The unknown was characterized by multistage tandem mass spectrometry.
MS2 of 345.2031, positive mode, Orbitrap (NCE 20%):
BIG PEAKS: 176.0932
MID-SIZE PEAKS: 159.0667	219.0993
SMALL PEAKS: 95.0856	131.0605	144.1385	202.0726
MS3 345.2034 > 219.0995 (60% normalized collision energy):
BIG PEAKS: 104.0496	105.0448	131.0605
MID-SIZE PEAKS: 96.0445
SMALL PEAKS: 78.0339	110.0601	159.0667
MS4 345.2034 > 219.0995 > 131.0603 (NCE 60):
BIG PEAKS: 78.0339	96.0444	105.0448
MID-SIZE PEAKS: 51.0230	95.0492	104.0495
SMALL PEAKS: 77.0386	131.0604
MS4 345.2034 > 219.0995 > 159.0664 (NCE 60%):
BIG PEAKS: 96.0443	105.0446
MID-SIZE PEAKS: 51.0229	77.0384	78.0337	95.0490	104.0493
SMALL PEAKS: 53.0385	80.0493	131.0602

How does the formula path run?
C17H25N6O2+ -(C8H14O)-> C9H11N6O+ -(CH4N4O)-> C8H7N2+
C17H25N6O2+ -(C8H14O)-> C9H11N6O+ -(CH4N2O)-> C8H7N4+
adduct: [M+H]+
formula: C17H24N6O2
smiles: COCCC1(NC(=O)NCc2nc(-c3ccccn3)n[nH]2)CCCC1
